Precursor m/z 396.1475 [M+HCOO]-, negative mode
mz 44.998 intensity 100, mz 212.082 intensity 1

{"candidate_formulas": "C19H18FN5O (-0.7 ppm), C9H24F3N7S2 (+1.8 ppm), C13H23ClF5N3 (-2.2 ppm), C8H21ClF3N9O (-4.8 ppm); 27 CHNOPSFCl formulas within 5 ppm", "formula": "C19H18FN5O", "smiles": "O=C(c1cccc(-n2cnnn2)c1)N1CCCC1Cc1ccc(F)cc1", "instrument": "Orbitrap ID-X", "collision_energy": "NCE 60"}
